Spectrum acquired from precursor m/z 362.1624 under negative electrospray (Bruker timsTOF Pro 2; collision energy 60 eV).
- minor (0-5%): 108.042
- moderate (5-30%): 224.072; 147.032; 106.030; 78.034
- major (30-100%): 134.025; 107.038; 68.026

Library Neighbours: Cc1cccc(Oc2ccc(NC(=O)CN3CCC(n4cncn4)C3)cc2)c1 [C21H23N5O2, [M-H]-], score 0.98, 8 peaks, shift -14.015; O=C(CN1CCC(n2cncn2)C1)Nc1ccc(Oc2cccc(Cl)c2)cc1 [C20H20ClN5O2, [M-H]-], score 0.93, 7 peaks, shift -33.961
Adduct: [M-H]-
Neutral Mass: 363.1695
Formula: C20H21N5O2
Precursor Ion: C20H20N5O2-
Rdbe: 13
Smiles: O=C(CN1CCC(n2cncn2)C1)Nc1ccc(Oc2ccccc2)cc1
Name: N-(4-phenoxyphenyl)-2-[3-(1H-1,2,4-triazol-1-yl)pyrrolidin-1-yl]acetamide
